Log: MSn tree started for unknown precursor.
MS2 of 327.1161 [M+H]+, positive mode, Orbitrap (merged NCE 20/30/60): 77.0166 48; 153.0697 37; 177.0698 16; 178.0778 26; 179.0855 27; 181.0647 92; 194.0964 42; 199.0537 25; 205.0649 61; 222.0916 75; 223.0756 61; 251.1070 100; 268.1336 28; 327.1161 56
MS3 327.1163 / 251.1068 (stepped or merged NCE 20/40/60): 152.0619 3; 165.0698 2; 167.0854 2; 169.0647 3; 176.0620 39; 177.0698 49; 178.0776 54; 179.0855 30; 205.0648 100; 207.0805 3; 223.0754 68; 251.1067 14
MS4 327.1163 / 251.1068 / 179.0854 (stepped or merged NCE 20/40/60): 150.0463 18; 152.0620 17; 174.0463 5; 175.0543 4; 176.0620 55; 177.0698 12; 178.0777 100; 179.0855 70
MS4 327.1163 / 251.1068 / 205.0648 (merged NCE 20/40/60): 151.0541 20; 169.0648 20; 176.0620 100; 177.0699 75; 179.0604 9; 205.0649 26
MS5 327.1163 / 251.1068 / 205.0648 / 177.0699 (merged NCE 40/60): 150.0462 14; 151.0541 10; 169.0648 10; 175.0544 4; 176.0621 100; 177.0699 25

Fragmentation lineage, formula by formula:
C18H19N2O2S+, minus CH4N2S gives C17H15O2+, minus C3H4O2 gives C14H11+
C18H19N2O2S+, minus CH4N2S gives C17H15O2+, minus C2H6O gives C15H9O+, minus CO gives C14H9+
formula	C18H18N2O2S
name	ethyl 6-methyl-4-(2-naphthyl)-2-thioxo-1,2,3,4-tetrahydro-5-pyrimidinecarboxylate
smiles	c1cc(C2NC(=S)NC(C)=C2C(=O)OCC)cc2ccccc12
